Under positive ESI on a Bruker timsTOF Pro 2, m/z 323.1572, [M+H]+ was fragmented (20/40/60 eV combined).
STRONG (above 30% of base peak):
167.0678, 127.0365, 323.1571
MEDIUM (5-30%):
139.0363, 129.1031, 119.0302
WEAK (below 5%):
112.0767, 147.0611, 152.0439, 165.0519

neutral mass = 322.1493
fragments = 167.0678 C10H9F2+, 152.0439 C9H6F2+, 139.0363 C8H5F2+, 129.1031 C6H13N2O+, 127.0365 C7H5F2+, 112.0767 C6H10NO+
formula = C17H20F2N2O2
groups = amide; benzene ring; pyrrolidine; aryl fluoride
smiles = CC1CN(C(=O)C2(c3ccc(F)cc3F)CCC2)CC1C(N)=O
